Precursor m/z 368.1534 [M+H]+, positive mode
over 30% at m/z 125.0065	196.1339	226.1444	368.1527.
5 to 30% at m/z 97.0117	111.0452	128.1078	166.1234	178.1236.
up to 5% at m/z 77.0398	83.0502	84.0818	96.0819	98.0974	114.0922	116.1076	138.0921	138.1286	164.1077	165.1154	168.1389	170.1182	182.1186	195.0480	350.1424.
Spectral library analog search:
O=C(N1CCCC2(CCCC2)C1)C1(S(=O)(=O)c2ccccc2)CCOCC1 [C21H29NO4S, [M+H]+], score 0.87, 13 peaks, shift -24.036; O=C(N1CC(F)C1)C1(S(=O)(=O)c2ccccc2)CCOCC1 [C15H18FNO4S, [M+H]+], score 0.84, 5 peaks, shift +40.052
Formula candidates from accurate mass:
C19H27ClNO2P (-1.8 ppm), C18H25NO5S (+2.1 ppm), C10H22ClN9O4 (-6.0 ppm), C9H24F3N7OS2 (+6.9 ppm), C15H27Cl2N3O3 (+8.7 ppm); 73 CHNOPSFCl formulas within 10 ppm
Formula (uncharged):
C18H25NO5S
Identify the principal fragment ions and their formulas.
226.1444 C12H20NO3+; 196.1339 C11H18NO2+; 178.1236 C11H16NO+; 166.1234 C10H16NO+; 128.1078 C7H14NO+; 125.0065 C6H5OS+; 111.0452 C6H7O2+; 97.0117 C5H5S+
What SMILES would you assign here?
C1CCC(CO)CN1C(=O)C1(S(=O)(=O)c2ccccc2)CCOCC1
MS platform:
Bruker timsTOF Pro 2
Which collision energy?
20/40/60 eV combined
Collision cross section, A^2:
178.4
